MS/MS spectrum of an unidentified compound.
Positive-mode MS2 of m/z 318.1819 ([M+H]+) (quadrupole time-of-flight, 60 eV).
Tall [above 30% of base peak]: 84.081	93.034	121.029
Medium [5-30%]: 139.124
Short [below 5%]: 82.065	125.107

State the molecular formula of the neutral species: C17H23N3O3
SMILES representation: CN1CCCC(N2CCN(C(=O)c3ccc(O)cc3)CC2)C1=O
